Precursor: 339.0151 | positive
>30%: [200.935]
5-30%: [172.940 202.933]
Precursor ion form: [M+H]+. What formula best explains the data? C14H12BrFN2O2. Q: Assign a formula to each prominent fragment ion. 200.935 C7H3BrFO+; 172.940 C6H3BrF+. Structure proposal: O(C)c1ncc(C)cc1NC(=O)c1ccc(F)cc1Br. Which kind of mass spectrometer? Bruker timsTOF Pro 2. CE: 40 eV. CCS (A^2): 168.9.
